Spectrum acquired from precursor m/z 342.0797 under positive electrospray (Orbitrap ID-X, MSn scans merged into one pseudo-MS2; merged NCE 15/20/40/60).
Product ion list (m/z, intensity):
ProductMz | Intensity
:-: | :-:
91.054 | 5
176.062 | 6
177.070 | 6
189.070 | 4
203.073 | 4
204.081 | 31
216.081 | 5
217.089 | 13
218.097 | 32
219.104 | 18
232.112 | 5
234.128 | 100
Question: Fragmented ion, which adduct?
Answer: [M+H]+
Question: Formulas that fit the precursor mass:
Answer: C12H14F3NO7 (+0.5 ppm), C18H15NO4S (+0.7 ppm), C12H16N5O3PS (+3.7 ppm); 46 CHNOPSFCl formulas within 5 ppm
Question: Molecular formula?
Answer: C18H15NO4S
Question: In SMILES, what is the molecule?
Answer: C#CC1OC(=O)N(S(=O)(=O)c2ccc(C)cc2)c2cccc(C)c21
